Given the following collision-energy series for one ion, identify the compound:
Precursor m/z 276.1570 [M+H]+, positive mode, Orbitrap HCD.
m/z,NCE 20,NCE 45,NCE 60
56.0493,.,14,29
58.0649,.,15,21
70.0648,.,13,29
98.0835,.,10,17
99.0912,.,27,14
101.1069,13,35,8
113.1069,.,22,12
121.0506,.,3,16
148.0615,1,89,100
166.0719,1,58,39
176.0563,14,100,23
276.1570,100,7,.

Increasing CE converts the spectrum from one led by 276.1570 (C12H18N7O+) to one led by 148.0615 (C6H6N5+).
What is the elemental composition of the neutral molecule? C12H17N7O
Report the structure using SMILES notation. n1cn(CC(=O)N2CCNCC2C)c2ncnc(N)c12
